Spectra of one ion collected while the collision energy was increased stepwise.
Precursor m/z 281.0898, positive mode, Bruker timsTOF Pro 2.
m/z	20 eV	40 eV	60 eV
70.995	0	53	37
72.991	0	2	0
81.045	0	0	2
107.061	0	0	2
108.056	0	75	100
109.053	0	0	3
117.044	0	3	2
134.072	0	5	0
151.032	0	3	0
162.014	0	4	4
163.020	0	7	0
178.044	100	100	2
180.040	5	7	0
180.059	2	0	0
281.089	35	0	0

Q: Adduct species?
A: [M+H]+
Q: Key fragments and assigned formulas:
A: 178.044 C8H8N3S+, 70.995 C3H3S+
Q: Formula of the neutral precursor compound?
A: C12H16N4S2
Q: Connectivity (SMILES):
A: C(c1csc(-c2cnn(C)c2)n1)N1CCSCC1
